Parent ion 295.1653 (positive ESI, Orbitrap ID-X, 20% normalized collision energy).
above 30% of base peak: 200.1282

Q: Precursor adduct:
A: [M+H]+
Q: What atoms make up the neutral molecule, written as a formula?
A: C15H22N2O4
Q: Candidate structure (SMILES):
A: C1(COc2cccnc2)CC(OC)CN1C(=O)COCC
